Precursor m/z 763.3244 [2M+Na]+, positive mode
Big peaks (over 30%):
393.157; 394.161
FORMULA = C24H22N2O2
INSTRUMENT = Bruker timsTOF Pro 2
COLLISION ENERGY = 20 eV
CCS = 286.7
